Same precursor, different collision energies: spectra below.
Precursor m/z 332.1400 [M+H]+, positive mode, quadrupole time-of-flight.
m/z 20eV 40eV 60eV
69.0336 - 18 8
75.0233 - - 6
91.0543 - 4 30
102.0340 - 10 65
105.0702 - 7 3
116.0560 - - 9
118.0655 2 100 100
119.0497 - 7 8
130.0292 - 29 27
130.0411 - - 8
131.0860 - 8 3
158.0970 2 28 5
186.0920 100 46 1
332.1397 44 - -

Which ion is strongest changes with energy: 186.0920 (C12H12NO+) at the low end, 118.0655 (C8H8N+) at the high end.
Composition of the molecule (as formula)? C20H17N3O2
What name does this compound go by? 3-cyano-N-{2-[2-(4-methylphenyl)-1,3-oxazol-4-yl]ethyl}benzamide
Resolved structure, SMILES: Cc1ccc(-c2nc(CCNC(=O)c3cccc(C#N)c3)co2)cc1
